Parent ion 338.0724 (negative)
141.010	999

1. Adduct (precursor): [M-H]-
2. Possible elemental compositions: C10H18ClF4N3OS (+0.5 ppm), C21H10FN3O (-3.3 ppm), C15H18ClN3O2S (-3.4 ppm); 43 CHNOPSFCl formulas within 5 ppm
3. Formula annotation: C15H18ClN3O2S
4. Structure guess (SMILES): CCc1nnc(NC(=O)CCCOc2ccc(Cl)cc2C)s1
5. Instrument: Orbitrap ID-X
6. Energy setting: NCE 20%
